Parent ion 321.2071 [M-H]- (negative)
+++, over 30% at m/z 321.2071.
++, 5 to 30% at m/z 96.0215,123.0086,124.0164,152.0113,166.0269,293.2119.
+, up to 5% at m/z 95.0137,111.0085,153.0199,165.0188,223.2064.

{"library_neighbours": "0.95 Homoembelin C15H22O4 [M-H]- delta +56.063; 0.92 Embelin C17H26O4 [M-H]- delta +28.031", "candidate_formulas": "C19H30O4 (-0.1 ppm), C16H31FO5 (-3.6 ppm), C20H31FS (+4.1 ppm); 10 CHNOPSFCl formulas within 5 ppm", "formula": "C19H30O4", "fragments": "293.2119 C18H29O3-, 166.0269 C8H6O4-, 165.0188 C8H5O4-, 152.0113 C7H4O4-, 124.0164 C6H4O3-, 123.0086 C6H3O3-, 96.0215 C5H4O2-", "np_class": "Polyketides > Aromatic polyketides", "groups": "ketone, long alkyl chain", "smiles": "CCCCCCCCCCCCCC1=C(O)C(=O)C=C(O)C1=O", "name": "Rapanone", "main_genus": "Ardisia", "instrument": "Orbitrap ID-X", "collision_energy": "NCE 20/60 merged"}
